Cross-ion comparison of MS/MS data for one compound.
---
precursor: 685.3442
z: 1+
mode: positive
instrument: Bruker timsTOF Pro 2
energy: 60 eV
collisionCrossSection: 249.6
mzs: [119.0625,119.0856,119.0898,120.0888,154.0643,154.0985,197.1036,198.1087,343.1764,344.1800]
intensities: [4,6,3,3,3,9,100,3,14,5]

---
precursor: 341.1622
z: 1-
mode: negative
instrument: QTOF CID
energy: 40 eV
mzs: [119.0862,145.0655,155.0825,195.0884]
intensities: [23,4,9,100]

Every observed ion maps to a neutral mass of 342.1685 from 685.3442 as [2M+H]+; 342.1695 from 341.1622 as [M-H]-.
1. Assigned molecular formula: C18H22N4O3
2. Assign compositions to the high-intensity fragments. from the [M-H]- precursor, 195.0884 C8H11N4O2-; 145.0655 C10H9O-; 119.0862 C9H11-
3. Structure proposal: Cc1ccc(C)c(CC(=O)N2CC3COCC3(c3nnc(N)o3)C2)c1
